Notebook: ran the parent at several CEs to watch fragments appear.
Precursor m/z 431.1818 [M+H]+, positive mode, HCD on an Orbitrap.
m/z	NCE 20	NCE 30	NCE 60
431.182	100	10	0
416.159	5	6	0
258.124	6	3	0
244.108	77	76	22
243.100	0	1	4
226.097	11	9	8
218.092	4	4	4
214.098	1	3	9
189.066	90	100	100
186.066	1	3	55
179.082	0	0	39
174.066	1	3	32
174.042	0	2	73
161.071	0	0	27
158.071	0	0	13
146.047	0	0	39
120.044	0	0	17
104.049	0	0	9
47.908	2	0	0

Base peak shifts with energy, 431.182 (C23H23N6O3+) first, then 189.066 (C10H9N2O2+) at the top of the ramp.
FRAGMENTS	244.108 C13H14N3O2+; 226.097 C13H12N3O+; 189.066 C10H9N2O2+; 186.066 C10H8N3O+; 174.066 C9H8N3O+; 174.042 C9H6N2O2+; 161.071 C9H9N2O+; 158.071 C9H8N3+
FORMULA	C23H22N6O3
SMILES	COc1c2ccc(C(=O)N3CC(Cn4nc(-c5cccnc5)ccc4=O)C3)cc2nn1C
